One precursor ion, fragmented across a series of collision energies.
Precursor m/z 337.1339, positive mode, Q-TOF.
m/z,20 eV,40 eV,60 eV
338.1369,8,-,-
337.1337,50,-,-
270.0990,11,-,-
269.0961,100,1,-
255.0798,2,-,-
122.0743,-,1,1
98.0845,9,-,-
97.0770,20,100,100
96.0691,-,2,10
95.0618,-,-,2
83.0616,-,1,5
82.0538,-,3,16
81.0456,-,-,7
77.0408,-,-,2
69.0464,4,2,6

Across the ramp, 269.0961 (C12H17N2O3S+) is the base peak at the low end and 97.0770 (C5H9N2+) at the high end.
adduct	[M+H]+
fragments	269.0961 C12H17N2O3S+, 97.0770 C5H9N2+, 96.0691 C5H8N2+, 82.0538 C4H6N2+
formula	C15H20N4O3S
smiles	COc1ccccc1S(=O)(=O)N1CCN(C)C(c2ncc[nH]2)C1
